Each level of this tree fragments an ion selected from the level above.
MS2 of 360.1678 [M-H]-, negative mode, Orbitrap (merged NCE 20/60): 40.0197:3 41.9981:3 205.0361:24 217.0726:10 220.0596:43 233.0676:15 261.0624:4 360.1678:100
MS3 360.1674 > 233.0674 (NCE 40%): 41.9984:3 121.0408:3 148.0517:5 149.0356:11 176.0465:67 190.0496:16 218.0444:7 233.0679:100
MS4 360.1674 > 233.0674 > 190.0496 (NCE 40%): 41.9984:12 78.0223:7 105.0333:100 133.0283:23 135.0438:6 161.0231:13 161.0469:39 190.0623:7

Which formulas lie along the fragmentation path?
C17H22N5O4- -(C7H13NO)-> C10H9N4O3- -(C2H3O)-> C8H6N4O2-
Empirical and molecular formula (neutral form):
C17H23N5O4
Tentative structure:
Cn1c(=O)c2nc(CCC(=O)NC3CCCCC3)c(=O)[nH]c2n(C)c1=O
